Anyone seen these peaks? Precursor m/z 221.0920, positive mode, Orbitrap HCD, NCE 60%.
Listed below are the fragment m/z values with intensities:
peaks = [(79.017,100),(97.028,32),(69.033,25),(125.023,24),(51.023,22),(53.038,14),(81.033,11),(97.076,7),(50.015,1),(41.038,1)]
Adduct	[M+H]+
Neutral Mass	220.0848
Precursor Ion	C11H13N2O3+
Fragments	125.023 C6H5O3+; 97.028 C5H5O2+; 79.017 C5H3O+; 69.033 C4H5O+; 51.023 C4H3+
Formula	C11H12N2O3
Rdbe	7
Groups	carboxylic acid; furan; pyrazole
Smiles	c1cc(Cn2nc(C)cc2C)oc1C(=O)O
